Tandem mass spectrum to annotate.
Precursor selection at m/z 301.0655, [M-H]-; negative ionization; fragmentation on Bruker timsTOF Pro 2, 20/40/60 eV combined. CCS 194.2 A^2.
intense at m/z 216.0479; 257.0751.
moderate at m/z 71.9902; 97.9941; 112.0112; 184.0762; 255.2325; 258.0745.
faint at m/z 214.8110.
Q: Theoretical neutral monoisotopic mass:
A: 302.0725
Q: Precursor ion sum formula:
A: C15H13N2O3S-
Q: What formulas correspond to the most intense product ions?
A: 257.0751 C14H13N2OS-, 112.0112 C4H4N2S-
Q: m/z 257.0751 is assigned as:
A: C14H13N2OS-
Q: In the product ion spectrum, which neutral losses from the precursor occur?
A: CO2 (carbon dioxide) to 257.0751
Q: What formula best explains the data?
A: C15H14N2O3S
Q: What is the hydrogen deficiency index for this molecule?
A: 10
Q: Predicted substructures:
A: carboxylic acid; amide; benzene ring; thiazole
Q: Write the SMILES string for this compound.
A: C1CCc2ccc(C(=O)NCc3nc(C(=O)O)cs3)cc21
